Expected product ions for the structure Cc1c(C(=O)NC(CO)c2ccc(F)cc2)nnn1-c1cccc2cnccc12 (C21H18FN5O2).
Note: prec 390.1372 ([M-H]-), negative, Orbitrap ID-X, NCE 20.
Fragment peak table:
ms2 <- data.frame(mz = c(143.0607, 180.0459, 181.0764, 196.0635, 196.0869, 209.0825, 223.0743, 304.1246, 360.1262, 372.1256, 390.1365),
  int = c(63, 456, 999, 43, 29, 405, 195, 89, 64, 35, 445),
  assignment = c(NA, NA, NA, NA, NA, "C12H9N4-", NA, NA, "C20H15FN5O-", "C21H15FN5O-", "C21H17FN5O2-"))
